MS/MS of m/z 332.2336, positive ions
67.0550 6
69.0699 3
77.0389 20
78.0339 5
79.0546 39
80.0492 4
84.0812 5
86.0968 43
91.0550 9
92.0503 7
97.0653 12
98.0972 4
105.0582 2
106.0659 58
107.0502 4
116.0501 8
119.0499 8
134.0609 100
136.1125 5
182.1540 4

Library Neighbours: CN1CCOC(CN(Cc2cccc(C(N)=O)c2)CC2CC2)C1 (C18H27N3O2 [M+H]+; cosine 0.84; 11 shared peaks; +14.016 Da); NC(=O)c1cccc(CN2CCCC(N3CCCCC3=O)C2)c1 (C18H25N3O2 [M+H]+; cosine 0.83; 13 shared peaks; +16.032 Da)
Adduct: [M+H]+
Neutral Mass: 331.2260
Formula: C19H29N3O2
Fragments: 134.0609 C8H8NO+, 106.0659 C7H8N+, 86.0968 C5H12N+
Groups: amide, secondary amine, tertiary amine, benzene ring, piperidine
Smiles: NC(=O)c1cccc(CNCC2(N3CCCCC3)CCOCC2)c1
Instrument: Bruker timsTOF Pro 2
Collision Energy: 60 eV
Ccs: 175.8
